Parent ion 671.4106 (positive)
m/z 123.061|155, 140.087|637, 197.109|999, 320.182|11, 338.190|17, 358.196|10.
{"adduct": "[2M+H]+", "formula": "C18H26FN3O2", "precursor_ion": "C36H53F2N6O4+", "smiles": "CC1CCCCC1NC(=O)NCC(=O)NCCc1ccc(F)cc1", "name": "N-[2-(4-fluorophenyl)ethyl]-2-{[(2-methylcyclohexyl)carbamoyl]amino}acetamide", "instrument": "Bruker timsTOF Pro 2", "collision_energy": "60 eV", "ccs": "251.3"}
